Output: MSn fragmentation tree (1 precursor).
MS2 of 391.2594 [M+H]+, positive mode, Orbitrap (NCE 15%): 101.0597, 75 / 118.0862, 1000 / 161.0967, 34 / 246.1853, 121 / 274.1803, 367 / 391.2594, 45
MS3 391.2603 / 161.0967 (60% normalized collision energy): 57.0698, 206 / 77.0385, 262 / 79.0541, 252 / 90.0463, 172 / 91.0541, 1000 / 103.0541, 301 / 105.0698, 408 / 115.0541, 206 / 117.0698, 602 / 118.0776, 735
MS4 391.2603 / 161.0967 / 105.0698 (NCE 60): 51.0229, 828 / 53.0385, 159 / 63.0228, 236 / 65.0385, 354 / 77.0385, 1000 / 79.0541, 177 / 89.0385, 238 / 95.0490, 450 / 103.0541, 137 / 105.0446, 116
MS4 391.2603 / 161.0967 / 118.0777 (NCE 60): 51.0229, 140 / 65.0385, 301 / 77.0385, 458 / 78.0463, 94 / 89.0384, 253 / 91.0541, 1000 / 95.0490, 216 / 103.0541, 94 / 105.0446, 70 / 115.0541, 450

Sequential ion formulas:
C22H35N2O4+, minus C11H22N2O3 gives C11H13O+, minus C3H4O gives C8H9+
C22H35N2O4+, minus C11H22N2O3 gives C11H13O+, minus C2H3O gives C9H10+
Question: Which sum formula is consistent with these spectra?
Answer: C22H34N2O4
Question: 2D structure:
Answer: COC(=O)CCCNC(=O)C(CC(C)C)NC(=O)c1ccc(C(C)(C)C)cc1
